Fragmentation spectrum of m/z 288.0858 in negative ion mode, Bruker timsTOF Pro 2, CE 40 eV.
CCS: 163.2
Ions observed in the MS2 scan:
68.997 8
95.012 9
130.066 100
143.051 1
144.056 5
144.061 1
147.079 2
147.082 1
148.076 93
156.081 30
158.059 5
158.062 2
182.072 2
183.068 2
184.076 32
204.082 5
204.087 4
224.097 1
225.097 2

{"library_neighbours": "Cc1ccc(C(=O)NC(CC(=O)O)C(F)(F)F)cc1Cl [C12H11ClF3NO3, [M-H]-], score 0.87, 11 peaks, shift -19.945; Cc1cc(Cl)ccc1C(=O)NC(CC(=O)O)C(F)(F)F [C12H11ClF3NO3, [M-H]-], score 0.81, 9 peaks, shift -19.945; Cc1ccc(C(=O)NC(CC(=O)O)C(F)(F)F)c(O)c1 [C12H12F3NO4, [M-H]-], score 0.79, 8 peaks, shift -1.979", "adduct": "[M-H]-", "formula": "C13H14F3NO3", "precursor_ion": "C13H13F3NO3-", "fragments": "184.076 C12H10NO-, 156.081 C11H10N-, 148.076 C9H10NO-, 130.066 C9H8N-, 95.012 C3H2F3-", "rdbe": "6", "smiles": "Cc1ccc(C)c(C(=O)NC(CC(=O)O)C(F)(F)F)c1", "name": "3-[(2,5-dimethylphenyl)formamido]-4,4,4-trifluorobutanoic acid"}
